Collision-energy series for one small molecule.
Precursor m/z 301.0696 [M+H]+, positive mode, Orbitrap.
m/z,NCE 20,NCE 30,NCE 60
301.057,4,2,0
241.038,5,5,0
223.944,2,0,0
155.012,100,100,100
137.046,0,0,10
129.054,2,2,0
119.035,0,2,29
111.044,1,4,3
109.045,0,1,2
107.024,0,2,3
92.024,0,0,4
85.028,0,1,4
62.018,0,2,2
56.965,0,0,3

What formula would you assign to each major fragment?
155.012 C5H4ClN4+; 119.035 C5H3N4+
Anyone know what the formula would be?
C11H13ClN4O4
SMILES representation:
CC1(O)C(O)C(CO)OC1n1cnc2c(Cl)ncnc21
